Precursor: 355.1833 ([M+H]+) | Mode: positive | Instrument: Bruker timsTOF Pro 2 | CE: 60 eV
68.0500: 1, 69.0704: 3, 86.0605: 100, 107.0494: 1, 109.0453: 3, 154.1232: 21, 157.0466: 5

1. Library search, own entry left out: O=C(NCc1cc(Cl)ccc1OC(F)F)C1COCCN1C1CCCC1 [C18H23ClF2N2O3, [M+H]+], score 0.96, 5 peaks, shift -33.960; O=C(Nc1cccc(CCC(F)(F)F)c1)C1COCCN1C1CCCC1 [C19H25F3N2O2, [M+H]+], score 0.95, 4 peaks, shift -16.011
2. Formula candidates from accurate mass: C18H24F2N2O3 (+1.5 ppm), C15H31ClN2O3S (+4.6 ppm), C17H26N2O6 (-8.6 ppm); 50 CHNOPSFCl formulas within 10 ppm
3. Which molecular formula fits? C18H24F2N2O3
4. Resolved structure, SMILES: O=C(NCc1cccc(OC(F)F)c1)C1COCCN1C1CCCC1
